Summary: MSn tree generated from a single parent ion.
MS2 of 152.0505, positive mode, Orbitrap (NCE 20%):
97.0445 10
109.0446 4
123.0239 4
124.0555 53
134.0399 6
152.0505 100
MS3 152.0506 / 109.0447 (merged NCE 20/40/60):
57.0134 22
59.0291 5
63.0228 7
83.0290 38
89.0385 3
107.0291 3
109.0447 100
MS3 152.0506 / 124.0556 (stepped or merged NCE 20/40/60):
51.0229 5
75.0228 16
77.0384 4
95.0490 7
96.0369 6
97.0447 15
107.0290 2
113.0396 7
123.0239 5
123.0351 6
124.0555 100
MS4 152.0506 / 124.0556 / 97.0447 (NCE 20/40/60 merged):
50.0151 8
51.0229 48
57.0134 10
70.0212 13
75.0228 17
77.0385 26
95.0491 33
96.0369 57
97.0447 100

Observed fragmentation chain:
C8H7FNO+, minus CHNO gives C7H6F+
C8H7FNO+, minus CO gives C7H7FN+, minus CHN gives C6H6F+
1. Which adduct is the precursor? [M+H-H2O]+
2. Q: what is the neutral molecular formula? C8H8FNO2
3. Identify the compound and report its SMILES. c1cc(NC)c(C(=O)O)cc1F
